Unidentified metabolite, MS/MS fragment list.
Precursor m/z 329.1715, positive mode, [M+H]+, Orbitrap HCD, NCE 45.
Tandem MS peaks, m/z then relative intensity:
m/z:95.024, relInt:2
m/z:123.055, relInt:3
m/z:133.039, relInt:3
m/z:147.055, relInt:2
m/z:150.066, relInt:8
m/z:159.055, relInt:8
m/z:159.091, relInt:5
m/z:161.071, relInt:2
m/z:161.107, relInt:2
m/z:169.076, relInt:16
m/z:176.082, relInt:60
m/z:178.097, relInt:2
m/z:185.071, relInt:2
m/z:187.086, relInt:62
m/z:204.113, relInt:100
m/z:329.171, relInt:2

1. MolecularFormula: C16H20N6O2
2. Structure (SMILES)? CNC(=O)c1ccn(C2CCCN(c3ccncc3C(N)=O)C2)n1
